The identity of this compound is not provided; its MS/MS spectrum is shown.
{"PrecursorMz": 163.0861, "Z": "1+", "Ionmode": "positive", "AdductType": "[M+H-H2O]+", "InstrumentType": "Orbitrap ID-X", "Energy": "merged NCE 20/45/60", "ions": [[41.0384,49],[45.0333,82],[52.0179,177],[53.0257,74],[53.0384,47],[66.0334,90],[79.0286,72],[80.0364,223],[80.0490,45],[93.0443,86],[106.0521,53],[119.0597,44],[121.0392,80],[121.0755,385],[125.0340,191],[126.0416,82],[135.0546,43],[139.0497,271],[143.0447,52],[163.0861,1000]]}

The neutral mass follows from [M+H-H2O]+ as 163.0861 + 17.0033 = 180.0894 Da.
Candidate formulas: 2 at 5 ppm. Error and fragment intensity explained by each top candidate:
C9H12N2O2 -2.7 ppm, 72%
Record: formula C9H12N2O2; mass accuracy -2.7 ppm; RDBE 5; chosen by fragment support.
Observed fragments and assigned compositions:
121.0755 C7H9N2+, loss of C2H2O
121.0392 C6H5N2O+, loss of C3H6
93.0443 C5H5N2+, loss of C4H6O
80.0364 C4H4N2+, loss of C5H7O
79.0286 C4H3N2+, loss of C5H8O
Suggested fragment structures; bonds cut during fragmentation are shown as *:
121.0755 *c1cn2c(n1)CCCC2*
The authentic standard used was 5-Methyl-5H,6H,7H,8H-imidazo[1,2-a]pyridine-2-carboxylic acid, C9H12N2O2, SMILES CC1CCCc2nc(C(=O)O)cn21.
